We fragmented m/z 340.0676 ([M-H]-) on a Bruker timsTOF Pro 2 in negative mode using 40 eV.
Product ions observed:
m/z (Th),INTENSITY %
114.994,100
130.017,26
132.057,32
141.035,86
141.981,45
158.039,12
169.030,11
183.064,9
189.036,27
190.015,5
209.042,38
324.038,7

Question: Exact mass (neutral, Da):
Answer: 341.0743
Question: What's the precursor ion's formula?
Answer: C15H13ClF2N3O2-
Question: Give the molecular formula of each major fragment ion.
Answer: 209.042 C11H7F2O2-; 141.981 C4HClN3O-; 141.035 C10H5O-
Question: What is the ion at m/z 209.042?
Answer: C11H7F2O2-
Question: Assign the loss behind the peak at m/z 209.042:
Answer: C4H6ClN3
Question: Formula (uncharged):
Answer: C15H14ClF2N3O2
Question: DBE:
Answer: 9
Question: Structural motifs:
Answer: amide; benzene ring; pyrazole; aryl chloride
Question: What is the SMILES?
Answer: Cn1cc(Cl)c(NC(=O)C2CC2c2ccc(OC(F)F)cc2)n1
